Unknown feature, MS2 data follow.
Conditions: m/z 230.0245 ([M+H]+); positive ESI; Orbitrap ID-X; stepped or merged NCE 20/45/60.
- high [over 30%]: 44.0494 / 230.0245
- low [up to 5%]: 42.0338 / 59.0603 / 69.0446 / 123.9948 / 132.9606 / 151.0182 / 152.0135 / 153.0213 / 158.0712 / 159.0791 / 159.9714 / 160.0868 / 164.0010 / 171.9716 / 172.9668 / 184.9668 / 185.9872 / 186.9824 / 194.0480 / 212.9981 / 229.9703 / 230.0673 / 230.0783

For [M+H]+ the neutral molecule weighs 230.0245 - 1.0073 = 229.0172.
We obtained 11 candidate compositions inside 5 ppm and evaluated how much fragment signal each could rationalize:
C9H9Cl2N3 -0.6 ppm, 97%
C5H12NO5PS -0.7 ppm, 74%
C6H12ClNO4S -1.5 ppm, 76%
C7H5ClFN5O +2.4 ppm, 69%
For C9H9Cl2N3, m/z 159.9714 corresponds to C6H4Cl2N+; C6H12ClNO4S offers no such fragment.
Since C9H9Cl2N3 explains more fragment intensity than any rival, it was chosen (-0.6 ppm, RDBE 6).
Top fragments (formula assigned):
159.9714 C6H4Cl2N+, loss of C3H6N2
44.0494 C2H6N+, loss of C7H4Cl2N2
Fragment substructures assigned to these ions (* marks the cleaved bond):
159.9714 *Nc1c(Cl)cccc1Cl
Which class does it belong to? Halobenzenes
Compound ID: clonidine; molecular formula C9H9Cl2N3; SMILES Clc1cccc(Cl)c1NC1=NCCN1
